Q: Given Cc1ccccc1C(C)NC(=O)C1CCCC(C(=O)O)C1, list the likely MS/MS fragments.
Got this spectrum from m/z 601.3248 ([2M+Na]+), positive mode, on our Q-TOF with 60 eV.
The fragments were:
176.068 6; 177.052 20; 177.056 7; 312.157 100
CCS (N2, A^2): 233.8
